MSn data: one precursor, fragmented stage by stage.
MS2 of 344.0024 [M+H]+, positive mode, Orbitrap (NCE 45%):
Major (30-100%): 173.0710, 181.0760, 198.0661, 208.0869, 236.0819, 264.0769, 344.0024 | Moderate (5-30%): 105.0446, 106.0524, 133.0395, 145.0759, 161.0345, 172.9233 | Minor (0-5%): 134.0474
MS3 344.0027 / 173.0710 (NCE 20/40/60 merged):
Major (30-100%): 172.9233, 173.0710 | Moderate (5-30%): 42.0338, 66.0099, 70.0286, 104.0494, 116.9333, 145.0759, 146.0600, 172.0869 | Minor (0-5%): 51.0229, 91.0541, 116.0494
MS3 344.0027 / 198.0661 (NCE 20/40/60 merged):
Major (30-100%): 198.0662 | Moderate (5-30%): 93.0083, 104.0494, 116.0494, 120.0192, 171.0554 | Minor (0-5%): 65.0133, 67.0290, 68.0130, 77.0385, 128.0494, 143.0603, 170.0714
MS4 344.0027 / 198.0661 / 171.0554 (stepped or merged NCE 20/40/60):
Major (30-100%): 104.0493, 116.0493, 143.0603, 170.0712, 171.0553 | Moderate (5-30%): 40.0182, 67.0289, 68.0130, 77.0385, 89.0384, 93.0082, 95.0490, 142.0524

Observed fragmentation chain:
C15H11BrN3O2+, minus C4H3BrO gives C11H8N3O+, minus CHN gives C10H7N2O+
1. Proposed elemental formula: C15H10BrN3O2
2. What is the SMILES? c1cccc(-c2ncc(NC(=O)c3ccc(Br)o3)cn2)c1
